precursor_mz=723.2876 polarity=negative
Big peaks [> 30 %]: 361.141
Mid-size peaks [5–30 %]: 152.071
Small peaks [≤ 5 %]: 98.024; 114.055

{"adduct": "[2M-H]-", "formula": "C18H22N2O6", "rdbe": "9", "smiles": "COc1cc(OC)cc(N2CC(C(=O)N3CCC(C(=O)O)C3)CC2=O)c1", "instrument": "Bruker timsTOF Pro 2", "collision_energy": "stepped 20/40/60 eV", "ccs": "257.1"}
